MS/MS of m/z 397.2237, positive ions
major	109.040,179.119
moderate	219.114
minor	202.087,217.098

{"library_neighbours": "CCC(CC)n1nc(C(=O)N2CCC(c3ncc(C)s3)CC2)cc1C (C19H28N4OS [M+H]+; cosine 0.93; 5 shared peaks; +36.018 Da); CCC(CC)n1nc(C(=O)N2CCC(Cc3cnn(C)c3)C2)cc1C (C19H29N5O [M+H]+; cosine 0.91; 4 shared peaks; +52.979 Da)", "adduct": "[M+H]+", "candidate_formulas": "C22H28N4O3 (+0.7 ppm), C21H32O7 (+4.1 ppm), C12H26F6N8 (-5.1 ppm), C13H33N8O2PS (-5.2 ppm); 62 CHNOPSFCl formulas within 10 ppm", "formula": "C22H28N4O3", "fragments": "219.114 C12H15N2O2+; 179.119 C10H15N2O+; 109.040 C5H5N2O+", "groups": "amide; carbamate; benzene ring; pyrazole", "smiles": "C1(=O)OCCN1c1cccc2c1CCN(C(=O)c1cc(C)n(C(CC)CC)n1)C2", "instrument": "Bruker timsTOF Pro 2", "collision_energy": "40 eV", "ccs": "195.2"}
